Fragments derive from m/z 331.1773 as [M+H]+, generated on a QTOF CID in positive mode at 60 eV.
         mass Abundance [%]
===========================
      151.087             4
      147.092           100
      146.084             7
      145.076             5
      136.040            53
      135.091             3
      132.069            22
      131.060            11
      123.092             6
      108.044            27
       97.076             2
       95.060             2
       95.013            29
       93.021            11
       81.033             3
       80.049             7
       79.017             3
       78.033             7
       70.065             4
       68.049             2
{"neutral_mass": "330.1692", "precursor_ion": "C17H23N4O3+", "fragments": "147.092 C9H11N2+; 136.040 C7H6NO2+; 95.013 C5H3O2+", "formula": "C17H22N4O3", "rdbe": "9", "groups": "amide, methoxy, pyridine, pyrrolidine, imidazole", "smiles": "COc1ccc(C(=O)N2CC(OC)CC2c2nc(C)c(C)[nH]2)cn1"}
